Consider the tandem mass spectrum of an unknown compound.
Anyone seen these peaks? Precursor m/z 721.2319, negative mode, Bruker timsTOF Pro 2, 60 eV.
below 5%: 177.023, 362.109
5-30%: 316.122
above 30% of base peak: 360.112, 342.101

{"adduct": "[2M-H]-", "formula": "C18H20ClN3O3", "smiles": "O=C(O)CCC1CCCN(C(=O)c2cc(-c3ccc(Cl)cc3)[nH]n2)C1"}
